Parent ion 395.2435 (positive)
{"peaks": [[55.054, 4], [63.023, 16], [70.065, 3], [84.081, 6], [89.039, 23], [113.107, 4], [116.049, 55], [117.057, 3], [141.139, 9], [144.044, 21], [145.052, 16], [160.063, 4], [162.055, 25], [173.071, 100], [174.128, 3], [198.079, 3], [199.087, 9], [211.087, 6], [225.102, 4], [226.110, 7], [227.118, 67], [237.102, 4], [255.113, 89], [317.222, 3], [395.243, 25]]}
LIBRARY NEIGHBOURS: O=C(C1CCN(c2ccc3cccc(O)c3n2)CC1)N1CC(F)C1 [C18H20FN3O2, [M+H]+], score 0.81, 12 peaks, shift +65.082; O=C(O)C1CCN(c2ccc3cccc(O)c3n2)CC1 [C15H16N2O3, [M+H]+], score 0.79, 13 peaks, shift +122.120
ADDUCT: [M+H]+
NEUTRAL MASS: 394.2369
FORMULA: C23H30N4O2
FRAGMENTS: 255.113 C15H15N2O2+; 227.118 C14H15N2O+; 173.071 C10H9N2O+; 145.052 C9H7NO+; 144.044 C9H6NO+; 141.139 C8H17N2+; 116.049 C8H6N+; 63.023 C5H3+
DIAGNOSTIC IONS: 84.081 = tetrahydropyridinium (piperidine type)
SMILES: O=C(C1CCN(c2ccc3cccc(O)c3n2)CC1)N1CCC(N2CCCC2)C1
INSTRUMENT: Orbitrap ID-X, MSn scans merged into one pseudo-MS2
COLLISION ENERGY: merged NCE 20/40/45/60
